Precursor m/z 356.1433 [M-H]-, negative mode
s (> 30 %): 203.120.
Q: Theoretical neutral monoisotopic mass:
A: 357.1511
Q: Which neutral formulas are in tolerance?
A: C11H27N5O4S2 (+0.4 ppm), C19H23N3O2S (-1.5 ppm), C10H23N5O9 (+2.8 ppm), C16H22ClF2N5 (-7.3 ppm), C13H25F2N3O4S (-7.9 ppm); 68 CHNOPSFCl formulas within 10 ppm
Q: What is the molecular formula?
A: C19H23N3O2S
Q: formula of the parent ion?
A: C19H22N3O2S-
Q: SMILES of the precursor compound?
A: Cc1ccsc1CNC(=O)N1CCC(NC(=O)c2ccccc2)CC1
Q: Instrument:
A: Bruker timsTOF Pro 2
Q: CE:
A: 20/40/60 eV combined
Q: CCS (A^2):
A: 189.6
